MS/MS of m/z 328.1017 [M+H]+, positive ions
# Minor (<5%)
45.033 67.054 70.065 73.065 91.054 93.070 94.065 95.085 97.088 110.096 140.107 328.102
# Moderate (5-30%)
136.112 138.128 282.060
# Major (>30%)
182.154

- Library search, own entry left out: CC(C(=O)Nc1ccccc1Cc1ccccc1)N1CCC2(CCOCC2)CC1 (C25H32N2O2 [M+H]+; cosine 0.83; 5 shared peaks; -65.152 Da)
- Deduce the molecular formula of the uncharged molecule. C14H22BrN3O
- Annotate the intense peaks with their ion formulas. 182.154 C11H20NO+, 138.128 C9H16N+, 136.112 C9H14N+
- Report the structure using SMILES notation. C(CN1C2CCC1CC(n1cc(Br)cn1)C2)OCC
- Instrument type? Orbitrap ID-X
- Which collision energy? NCE 45%
